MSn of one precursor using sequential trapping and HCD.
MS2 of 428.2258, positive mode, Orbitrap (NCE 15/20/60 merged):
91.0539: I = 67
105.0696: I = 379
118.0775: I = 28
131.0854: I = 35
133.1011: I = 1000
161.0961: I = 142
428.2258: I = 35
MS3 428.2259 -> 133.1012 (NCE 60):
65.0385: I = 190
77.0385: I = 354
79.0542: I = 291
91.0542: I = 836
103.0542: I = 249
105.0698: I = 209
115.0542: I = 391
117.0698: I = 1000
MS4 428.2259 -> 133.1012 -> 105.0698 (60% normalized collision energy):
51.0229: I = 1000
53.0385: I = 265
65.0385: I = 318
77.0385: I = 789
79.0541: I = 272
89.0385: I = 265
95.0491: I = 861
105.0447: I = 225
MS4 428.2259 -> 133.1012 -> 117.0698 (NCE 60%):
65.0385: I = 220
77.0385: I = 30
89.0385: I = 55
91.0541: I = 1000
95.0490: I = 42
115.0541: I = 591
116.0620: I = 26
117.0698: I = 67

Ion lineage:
C25H34NO3S+ -(C15H21NO3S)-> C10H13+ -(C2H4)-> C8H9+
C25H34NO3S+ -(C15H21NO3S)-> C10H13+ -(CH4)-> C9H9+
Adduct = [M+H]+
Formula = C25H33NO3S
Smiles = CC(C)c1ccc(CN(C(=O)c2ccc(C(C)(C)C)cc2)C2CCS(=O)(=O)C2)cc1
